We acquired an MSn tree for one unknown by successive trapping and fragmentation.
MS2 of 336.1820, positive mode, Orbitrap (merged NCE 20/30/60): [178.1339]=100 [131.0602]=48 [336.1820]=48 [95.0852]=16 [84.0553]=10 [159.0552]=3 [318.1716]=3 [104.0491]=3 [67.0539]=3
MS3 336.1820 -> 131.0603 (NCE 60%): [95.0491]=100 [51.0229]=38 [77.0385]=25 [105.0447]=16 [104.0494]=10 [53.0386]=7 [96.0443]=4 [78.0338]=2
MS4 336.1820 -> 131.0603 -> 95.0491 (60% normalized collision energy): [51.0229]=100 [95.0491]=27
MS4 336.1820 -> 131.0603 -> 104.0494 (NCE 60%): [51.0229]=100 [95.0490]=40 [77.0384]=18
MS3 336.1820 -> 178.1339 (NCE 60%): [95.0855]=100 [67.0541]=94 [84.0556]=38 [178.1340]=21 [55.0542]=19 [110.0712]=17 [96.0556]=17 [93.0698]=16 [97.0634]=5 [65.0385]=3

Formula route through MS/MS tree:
C19H22N5O+ -(C11H15N3O)-> C8H7N2+ -(CHN)-> C7H6N+
C19H22N5O+ -(C9H6N2O)-> C10H16N3+
The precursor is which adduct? [M+H]+. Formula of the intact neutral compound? C19H21N5O. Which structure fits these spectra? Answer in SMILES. O=C(Cc1[nH]nc2ccccc12)Nc1cc(C2CC3CCC2C3)[nH]n1.
